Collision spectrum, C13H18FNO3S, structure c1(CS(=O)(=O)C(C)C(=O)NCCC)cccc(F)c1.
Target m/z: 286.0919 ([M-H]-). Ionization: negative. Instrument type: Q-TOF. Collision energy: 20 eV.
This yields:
63.963 48 | 78.986 5 | 137.077 10 | 159.035 45 | 159.039 6 | 177.046 100 | 222.128 17 | 286.090 8
